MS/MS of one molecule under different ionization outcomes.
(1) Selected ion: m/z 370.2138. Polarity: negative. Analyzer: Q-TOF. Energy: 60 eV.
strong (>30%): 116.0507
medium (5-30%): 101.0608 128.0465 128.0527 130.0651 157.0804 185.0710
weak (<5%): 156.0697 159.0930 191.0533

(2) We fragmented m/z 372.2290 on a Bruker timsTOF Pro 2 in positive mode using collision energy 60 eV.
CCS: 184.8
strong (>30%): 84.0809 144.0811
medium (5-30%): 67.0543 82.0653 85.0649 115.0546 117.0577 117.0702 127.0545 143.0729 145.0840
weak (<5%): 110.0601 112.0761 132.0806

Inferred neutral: 371.2211 from 370.2138 as [M-H]-; 371.2217 from 372.2290 as [M+H]+
1. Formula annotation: C21H29N3O3
2. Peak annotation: from the [M+H]+ precursor, 144.0811 C10H10N+; 143.0729 C10H9N+; 85.0649 C5H9O+; 84.0809 C5H10N+; 67.0543 C5H7+
3. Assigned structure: O=C(NCCc1c[nH]c2ccccc12)N1CCC(OCC2CCCO2)CC1
